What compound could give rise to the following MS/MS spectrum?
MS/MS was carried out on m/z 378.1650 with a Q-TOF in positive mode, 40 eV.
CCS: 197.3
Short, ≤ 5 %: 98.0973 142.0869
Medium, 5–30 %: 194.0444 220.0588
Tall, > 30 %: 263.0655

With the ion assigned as [M+H]+, the free molecule has mass 378.1650 - 1.0073 = 377.1577.
Accurate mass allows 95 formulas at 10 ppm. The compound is C19H24FN3O2S (+1.1 ppm, 9 rings plus double bonds).
Key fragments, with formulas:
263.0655 C13H12FN2OS+, loss of C6H13NO
220.0588 C12H11FNS+, loss of C7H14N2O2
194.0444 C10H9FNS+, loss of C9H16N2O2
Structural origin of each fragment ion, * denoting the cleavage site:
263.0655 *C(=O)NC(C)c1sc(-c2ccc(F)cc2)nc1C
220.0588 *C(C)c1sc(-c2ccc(F)cc2)nc1C
194.0444 *c1sc(-c2ccc(F)cc2)nc1C
It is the C19H24FN3O2S compound drawn as Cc1nc(-c2ccc(F)cc2)sc1C(C)NC(=O)N1CCC(C)(O)CC1.
Isomers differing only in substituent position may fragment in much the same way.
